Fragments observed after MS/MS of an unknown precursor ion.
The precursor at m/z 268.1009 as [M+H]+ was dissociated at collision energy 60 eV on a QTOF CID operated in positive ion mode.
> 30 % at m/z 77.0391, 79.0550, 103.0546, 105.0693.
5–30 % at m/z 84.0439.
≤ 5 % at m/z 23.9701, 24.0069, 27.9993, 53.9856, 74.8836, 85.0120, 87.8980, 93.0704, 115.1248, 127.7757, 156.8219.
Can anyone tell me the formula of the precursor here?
C13H18NO3S+
Which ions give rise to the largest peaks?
103.0546 C8H7+, 79.0550 C6H7+, 77.0391 C6H5+
What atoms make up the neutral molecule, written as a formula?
C13H17NO3S
Deduced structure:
O=C(NCCc1ccccc1)C1CCS(=O)(=O)C1
